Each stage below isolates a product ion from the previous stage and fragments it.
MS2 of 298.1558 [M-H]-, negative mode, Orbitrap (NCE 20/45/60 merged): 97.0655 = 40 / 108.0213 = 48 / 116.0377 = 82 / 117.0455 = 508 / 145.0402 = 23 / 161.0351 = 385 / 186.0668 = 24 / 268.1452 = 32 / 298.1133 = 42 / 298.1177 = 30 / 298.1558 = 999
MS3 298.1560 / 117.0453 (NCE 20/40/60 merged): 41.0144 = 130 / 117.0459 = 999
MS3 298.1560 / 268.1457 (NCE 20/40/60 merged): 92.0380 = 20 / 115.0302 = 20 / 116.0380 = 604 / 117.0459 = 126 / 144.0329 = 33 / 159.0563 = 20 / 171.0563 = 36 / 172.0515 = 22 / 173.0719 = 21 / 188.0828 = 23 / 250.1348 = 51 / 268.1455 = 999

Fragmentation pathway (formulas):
C17H20N3O2-, minus C10H15NO2 gives C7H5N2-
C17H20N3O2-, minus CH2O gives C16H18N3O-
{"formula": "C17H21N3O2", "smiles": "O=C(c1cccc2[nH]cnc12)N1CCOCC2(CCCC2)C1", "name": "10-(1H-1,3-benzodiazole-4-carbonyl)-7-oxa-10-azaspiro[4.6]undecane"}
